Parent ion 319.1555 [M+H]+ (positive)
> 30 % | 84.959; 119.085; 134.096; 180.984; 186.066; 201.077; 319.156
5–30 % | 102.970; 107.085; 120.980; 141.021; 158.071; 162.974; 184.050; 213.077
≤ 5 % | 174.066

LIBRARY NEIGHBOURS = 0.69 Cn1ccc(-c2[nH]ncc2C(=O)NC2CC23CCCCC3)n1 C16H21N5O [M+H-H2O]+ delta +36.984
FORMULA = C19H18N4O
RDBE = 13
GROUPS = amide, benzene ring, pyridine, pyrimidine
SMILES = Cc1ccc(CNC(=O)c2ccc(-c3cncnc3)nc2)cc1C
NAME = N-[(3,4-DIMETHYLPHENYL)METHYL]-6-(PYRIMIDIN-5-YL)PYRIDINE-3-CARBOXAMIDE
INSTRUMENT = Orbitrap ID-X
COLLISION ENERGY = 45% (normalized)
